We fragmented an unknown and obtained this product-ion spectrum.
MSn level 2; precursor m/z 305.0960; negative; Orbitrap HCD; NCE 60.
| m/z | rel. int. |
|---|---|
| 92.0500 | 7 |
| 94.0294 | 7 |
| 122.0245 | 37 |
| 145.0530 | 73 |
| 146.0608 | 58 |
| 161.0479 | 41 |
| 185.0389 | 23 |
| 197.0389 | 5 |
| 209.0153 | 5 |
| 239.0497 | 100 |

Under [M-H]-, neutral M equals 305.0960 + 1.0073 = 306.1033 Da.
29 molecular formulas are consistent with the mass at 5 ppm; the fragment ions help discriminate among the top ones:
C9H19N6O2PS +1.6 ppm, 70%
C15H18N2O3S -1.8 ppm, 99%
C13H12F2N6O -2.6 ppm, 77%
C8H15FN8O2S +3.3 ppm, 70%
Of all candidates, C15H18N2O3S explains the product ions best (-1.8 ppm, RDBE 8).
MS2 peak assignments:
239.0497 C10H11N2O3S-, loss of C5H6
209.0153 C9H7NO3S-, loss of C6H10N
197.0389 C8H9N2O2S-, loss of C7H8O
185.0389 C7H9N2O2S-, loss of C8H8O
146.0608 C9H8NO-, loss of C6H9NO2S
145.0530 C9H7NO-, loss of C6H10NO2S
92.0500 C6H6N-, loss of C9H11NO3S
Substructures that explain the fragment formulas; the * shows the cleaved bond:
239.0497 *CC(*)C(=O)Nc1ccc(S(=O)(=O)NC)cc1
185.0389 *Nc1ccc(S(=O)(=O)NC)cc1
92.0500 *Nc1ccc(*)cc1
Spectrum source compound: CNS(=O)(=O)c1ccc(NC(=O)C2CC3C=CC2C3)cc1, C15H18N2O3S.
